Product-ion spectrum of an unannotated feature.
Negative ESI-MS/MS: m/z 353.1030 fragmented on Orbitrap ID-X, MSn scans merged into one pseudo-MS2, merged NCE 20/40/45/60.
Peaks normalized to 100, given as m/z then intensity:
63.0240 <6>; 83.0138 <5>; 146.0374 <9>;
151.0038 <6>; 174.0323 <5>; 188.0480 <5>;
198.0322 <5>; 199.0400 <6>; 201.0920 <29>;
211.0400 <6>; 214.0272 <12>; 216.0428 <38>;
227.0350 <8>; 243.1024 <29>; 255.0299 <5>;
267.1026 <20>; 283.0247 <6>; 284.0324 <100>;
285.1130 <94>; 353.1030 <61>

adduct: [M-H]-
formula: C20H18O6
smiles: CC(C)=CCc1c(O)ccc(-c2coc3cc(O)cc(O)c3c2=O)c1O
name: Licoisoflavone A
reported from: Lupinus albus, Sophora moorcroftiana, Lupinus angustifolius and others
